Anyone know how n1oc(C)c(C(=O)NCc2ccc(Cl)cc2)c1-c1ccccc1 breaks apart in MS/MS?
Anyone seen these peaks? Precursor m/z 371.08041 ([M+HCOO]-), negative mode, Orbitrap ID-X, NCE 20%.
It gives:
> 30 %: [325.07489]
5–30 %: [44.99761 158.06044 166.00589]
≤ 5 %: [135.99515 138.01123]
